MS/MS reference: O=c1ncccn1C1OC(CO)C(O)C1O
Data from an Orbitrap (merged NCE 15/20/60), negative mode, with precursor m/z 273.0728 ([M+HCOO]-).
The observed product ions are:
44.9978:1000;95.0247:819 [C4H3N2O-];227.0669:203 [C9H11N2O5-];273.0723:71
